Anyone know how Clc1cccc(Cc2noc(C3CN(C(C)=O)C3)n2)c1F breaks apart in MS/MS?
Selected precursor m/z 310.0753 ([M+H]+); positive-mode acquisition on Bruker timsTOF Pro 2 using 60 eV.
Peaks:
big peaks: 143.0058 [C7H5ClF+]
mid-size peaks: 150.0593 [C8H7FN2+], 116.9911, 108.0367 [C7H5F+], 107.0297 [C7H4F+]
small peaks: 149.0504 [C8H6FN2+], 145.0082, 123.0474, 123.0000 [C7H4Cl+], 122.0399, 83.0296
Collision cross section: 160.0
